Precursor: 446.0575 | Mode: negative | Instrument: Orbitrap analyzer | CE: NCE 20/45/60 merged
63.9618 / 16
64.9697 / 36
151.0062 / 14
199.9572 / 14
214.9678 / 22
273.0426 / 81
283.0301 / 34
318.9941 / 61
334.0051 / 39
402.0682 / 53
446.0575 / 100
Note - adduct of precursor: [M-H]-. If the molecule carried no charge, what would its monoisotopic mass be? 447.0656. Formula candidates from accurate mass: C16H17NO14 (-0.3 ppm), C20H11FN7O3P (+0.6 ppm), C20H18ClN3O5S (-1.8 ppm), C16H14ClF4N7S (-1.9 ppm), C20H16Cl2FN5O2 (-3.9 ppm); 169 CHNOPSFCl formulas within 5 ppm. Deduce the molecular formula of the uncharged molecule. C20H18ClN3O5S. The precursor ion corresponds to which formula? C20H17ClN3O5S-. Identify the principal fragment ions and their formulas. 402.0682 C19H17ClN3O3S-; 334.0051 C14H9ClN3O3S-; 318.9941 C14H8ClN2O3S-. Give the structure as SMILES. O=C(O)C1CCN(S(=O)(=O)c2ccc(Cl)c(-c3nnc(-c4ccccc4)o3)c2)CC1. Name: 1-[4-CHLORO-3-(5-PHENYL-1,3,4-OXADIAZOL-2-YL)BENZENESULFONYL]PIPERIDINE-4-CARBOXYLIC ACID.
